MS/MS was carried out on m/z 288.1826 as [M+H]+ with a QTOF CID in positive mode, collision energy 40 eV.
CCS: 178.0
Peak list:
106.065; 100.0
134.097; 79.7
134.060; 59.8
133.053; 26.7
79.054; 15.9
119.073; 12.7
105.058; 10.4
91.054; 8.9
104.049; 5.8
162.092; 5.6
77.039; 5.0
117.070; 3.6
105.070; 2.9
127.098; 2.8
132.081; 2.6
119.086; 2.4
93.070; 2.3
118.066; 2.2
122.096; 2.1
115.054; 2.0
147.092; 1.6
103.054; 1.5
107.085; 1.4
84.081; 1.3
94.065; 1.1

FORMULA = C15H21N5O
SMILES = n1nnc(C(C)(C)C)n1CC(=O)Nc1ccc(CC)cc1
